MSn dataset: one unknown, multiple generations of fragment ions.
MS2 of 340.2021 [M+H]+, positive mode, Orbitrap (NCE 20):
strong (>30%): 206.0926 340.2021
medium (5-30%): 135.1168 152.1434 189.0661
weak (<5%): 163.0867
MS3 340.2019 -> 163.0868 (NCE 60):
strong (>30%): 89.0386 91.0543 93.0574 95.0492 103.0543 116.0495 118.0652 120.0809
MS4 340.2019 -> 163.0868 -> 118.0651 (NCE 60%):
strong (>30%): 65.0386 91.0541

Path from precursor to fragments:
C20H26N3O2+ -(C11H15NO)-> C9H11N2O+ -(CH3NO)-> C8H8N+
Question: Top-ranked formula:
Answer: C20H25N3O2
Question: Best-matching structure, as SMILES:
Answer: N1CCc2ccc(NC(=O)NC3CC4CC3C3CCCC43)cc2C1=O
